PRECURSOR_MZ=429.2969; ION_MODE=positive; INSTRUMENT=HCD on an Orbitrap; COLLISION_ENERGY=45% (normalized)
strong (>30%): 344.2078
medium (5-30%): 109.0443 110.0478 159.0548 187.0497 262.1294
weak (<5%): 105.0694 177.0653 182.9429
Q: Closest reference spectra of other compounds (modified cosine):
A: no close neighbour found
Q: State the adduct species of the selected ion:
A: [M+H]+
Q: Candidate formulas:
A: C23H36N6O2 (-0.8 ppm), C18H36F4N6O (+2.2 ppm), C22H40N2O6 (+2.3 ppm), C23H38F6 (+4.3 ppm), C16H41N6O5P (+4.7 ppm); 27 CHNOPSFCl formulas within 5 ppm
Q: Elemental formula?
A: C23H36N6O2
Q: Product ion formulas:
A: 344.2078 C18H26N5O2+; 262.1294 C12H16N5O2+; 105.0694 C8H9+
Q: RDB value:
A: 9
Q: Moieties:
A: tertiary amine, piperidine, imidazole, pyrimidine
Q: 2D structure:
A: CC1CN(C2CCCCC2)c2nc3c(c(=O)n(CCN4CCCCC4)c(=O)n3C)n2C1
